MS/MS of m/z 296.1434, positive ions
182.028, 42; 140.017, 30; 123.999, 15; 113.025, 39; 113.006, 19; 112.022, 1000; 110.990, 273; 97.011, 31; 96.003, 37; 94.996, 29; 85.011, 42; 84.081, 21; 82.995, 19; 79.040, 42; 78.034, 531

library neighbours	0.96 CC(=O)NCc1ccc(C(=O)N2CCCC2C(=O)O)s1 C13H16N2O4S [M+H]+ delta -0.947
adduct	[M+H]+
formula	C14H21N3O2S
groups	amide; secondary amine; piperidine; thiophene
smiles	CNC1CCCN(C(=O)c2ccc(CNC(C)=O)s2)C1
instrument	Bruker timsTOF Pro 2
collision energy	60 eV
ccs	171.0
